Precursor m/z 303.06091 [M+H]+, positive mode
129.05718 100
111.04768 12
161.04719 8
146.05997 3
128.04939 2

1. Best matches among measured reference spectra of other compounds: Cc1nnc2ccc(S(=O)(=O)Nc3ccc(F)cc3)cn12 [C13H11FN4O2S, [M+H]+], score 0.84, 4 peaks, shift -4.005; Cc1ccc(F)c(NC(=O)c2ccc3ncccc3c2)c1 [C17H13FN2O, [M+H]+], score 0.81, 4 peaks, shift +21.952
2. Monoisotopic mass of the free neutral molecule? 302.0525
3. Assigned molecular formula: C15H11FN2O2S
4. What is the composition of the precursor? C15H12FN2O2S+
5. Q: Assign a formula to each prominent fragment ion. 129.05718 C9H7N+
6. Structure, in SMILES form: O=S(=O)(Nc1cccc(F)c1)c1ccc2ncccc2c1
7. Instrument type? Orbitrap ID-X
8. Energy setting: 45% (normalized)
